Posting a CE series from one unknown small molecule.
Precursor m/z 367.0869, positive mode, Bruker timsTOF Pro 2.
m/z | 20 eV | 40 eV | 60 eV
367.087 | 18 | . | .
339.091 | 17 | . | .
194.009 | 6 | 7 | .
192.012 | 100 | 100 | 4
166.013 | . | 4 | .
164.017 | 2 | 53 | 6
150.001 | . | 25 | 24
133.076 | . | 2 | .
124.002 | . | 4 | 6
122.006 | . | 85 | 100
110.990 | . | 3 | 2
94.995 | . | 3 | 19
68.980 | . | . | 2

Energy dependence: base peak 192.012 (C9H6NO2S+) at low CE -> 122.006 (C6H4NS+) at high CE.
Determine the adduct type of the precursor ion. [M+H]+. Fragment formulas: 339.091 C17H15N4O2S+, 192.012 C9H6NO2S+, 164.017 C8H6NOS+, 150.001 C7H4NOS+, 122.006 C6H4NS+. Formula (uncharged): C18H14N4O3S. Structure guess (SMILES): Cc1ccc(-c2nnco2)cc1NC(=O)c1nc(-c2cccs2)oc1C.
